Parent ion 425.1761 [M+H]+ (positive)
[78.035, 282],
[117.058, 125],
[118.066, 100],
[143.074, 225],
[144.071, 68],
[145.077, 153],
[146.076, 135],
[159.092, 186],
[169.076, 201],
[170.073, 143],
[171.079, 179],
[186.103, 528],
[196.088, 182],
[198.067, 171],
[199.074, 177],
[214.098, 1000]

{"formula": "C21H24N6O2S", "fragments": "214.098 C12H12N3O+, 198.067 C11H8N3O+, 196.088 C12H10N3+, 186.103 C11H12N3+, 170.073 C10H8N3+, 169.076 C11H9N2+, 78.035 C5H4N+", "smiles": "s1ccnc1NC(=O)C1CCCN(C(=O)c2cnn(-c3ccccn3)c2C(C)C)C1", "instrument": "Bruker timsTOF Pro 2", "collision_energy": "60 eV", "ccs": "198.2"}
